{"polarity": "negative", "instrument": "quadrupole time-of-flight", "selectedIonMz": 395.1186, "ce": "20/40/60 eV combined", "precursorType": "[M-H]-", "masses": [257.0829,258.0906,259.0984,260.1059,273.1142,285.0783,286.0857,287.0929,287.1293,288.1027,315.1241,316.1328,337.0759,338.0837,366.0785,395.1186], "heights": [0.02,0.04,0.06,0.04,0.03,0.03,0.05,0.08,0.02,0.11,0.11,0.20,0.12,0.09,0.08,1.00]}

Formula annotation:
C20H20N4O3S
Which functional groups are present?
lactam; aniline nitrogen; benzene ring; pyrimidine
Tentative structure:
CCN1C(=O)CCc2cc(Nc3ncnc4ccc(S(C)(=O)=O)cc34)ccc21
